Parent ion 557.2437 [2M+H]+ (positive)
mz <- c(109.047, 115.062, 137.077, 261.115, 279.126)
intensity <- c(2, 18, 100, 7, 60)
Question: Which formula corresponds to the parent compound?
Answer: C13H15FN4O2
Question: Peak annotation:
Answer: 261.115 C13H14FN4O+, 137.077 C9H10F+, 115.062 C3H7N4O+
Question: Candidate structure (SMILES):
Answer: CC(C)(C(=O)NCc1n[nH]c(=O)[nH]1)c1ccc(F)cc1
Question: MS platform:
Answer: Bruker timsTOF Pro 2
Question: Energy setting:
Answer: 40 eV
Question: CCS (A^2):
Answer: 232.2
